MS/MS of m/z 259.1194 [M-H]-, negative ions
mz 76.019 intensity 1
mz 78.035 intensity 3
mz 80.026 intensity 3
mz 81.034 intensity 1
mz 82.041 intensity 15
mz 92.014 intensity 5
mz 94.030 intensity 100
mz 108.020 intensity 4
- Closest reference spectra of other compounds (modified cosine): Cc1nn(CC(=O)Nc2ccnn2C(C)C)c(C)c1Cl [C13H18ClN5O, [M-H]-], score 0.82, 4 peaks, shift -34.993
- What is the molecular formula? C13H16N4O2
- Write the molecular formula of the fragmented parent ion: C13H15N4O2-
- Interpret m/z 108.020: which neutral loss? C9H13NO
- Translate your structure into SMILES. CC(C)n1nccc1NC(=O)Cn1ccccc1=O
- Annotated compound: 2-(2-oxo-1,2-dihydropyridin-1-yl)-N-[1-(propan-2-yl)-1H-pyrazol-5-yl]acetamide
- Instrument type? Bruker timsTOF Pro 2
- CE: 60 eV
- Collision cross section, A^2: 162.8
